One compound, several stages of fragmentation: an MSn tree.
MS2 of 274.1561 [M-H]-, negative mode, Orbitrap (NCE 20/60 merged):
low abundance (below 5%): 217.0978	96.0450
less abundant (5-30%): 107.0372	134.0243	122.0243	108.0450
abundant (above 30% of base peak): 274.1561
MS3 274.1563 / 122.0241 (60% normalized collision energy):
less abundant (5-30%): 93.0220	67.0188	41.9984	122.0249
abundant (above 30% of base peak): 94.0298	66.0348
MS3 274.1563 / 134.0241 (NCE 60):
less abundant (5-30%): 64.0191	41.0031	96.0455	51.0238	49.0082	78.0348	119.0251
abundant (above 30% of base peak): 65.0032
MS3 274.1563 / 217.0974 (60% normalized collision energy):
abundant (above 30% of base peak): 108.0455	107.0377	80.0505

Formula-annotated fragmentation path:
C15H20N3O2-, minus C8H16N2 gives C7H4NO2-
C15H20N3O2-, minus C3H7N gives C12H13N2O2-
{"formula": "C15H21N3O2", "smiles": "CN1CC2CN(C(=O)Cc3cncc(O)c3)CC2(C)C1"}
